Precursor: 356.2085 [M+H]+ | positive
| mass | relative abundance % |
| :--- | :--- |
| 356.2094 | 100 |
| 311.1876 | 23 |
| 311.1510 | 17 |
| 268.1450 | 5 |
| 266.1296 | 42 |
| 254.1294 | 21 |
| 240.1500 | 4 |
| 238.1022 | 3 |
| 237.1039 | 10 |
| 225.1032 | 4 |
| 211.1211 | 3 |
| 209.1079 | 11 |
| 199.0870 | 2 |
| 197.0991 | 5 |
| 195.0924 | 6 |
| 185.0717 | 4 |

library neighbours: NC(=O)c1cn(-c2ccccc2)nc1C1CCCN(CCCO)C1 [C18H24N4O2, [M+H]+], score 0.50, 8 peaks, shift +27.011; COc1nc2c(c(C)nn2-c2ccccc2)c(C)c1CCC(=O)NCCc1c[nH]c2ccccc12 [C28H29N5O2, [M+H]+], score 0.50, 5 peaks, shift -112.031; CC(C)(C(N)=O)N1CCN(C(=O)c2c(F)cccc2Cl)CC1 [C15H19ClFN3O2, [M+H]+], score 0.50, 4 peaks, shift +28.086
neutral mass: 355.2008
candidate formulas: C19H25N5O2 (+1.1 ppm), C18H30ClN3O2 (-4.0 ppm), C13H27F2N5O4 (-5.3 ppm), C11H30ClN9S (-6.0 ppm), C16H35ClNO3P (-8.7 ppm); 33 CHNOPSFCl formulas within 10 ppm
formula: C19H25N5O2
fragments: 311.1876 C18H23N4O+; 266.1296 C16H16N3O+; 254.1294 C15H16N3O+
groups: amide, tertiary amine, benzene ring, piperidine, pyrazole
smiles: CCNC(=O)c1cn(-c2ccccc2)nc1C1CCCN(CC(N)=O)C1
instrument: Bruker timsTOF Pro 2
collision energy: 20/40/60 eV combined
ccs: 189.2
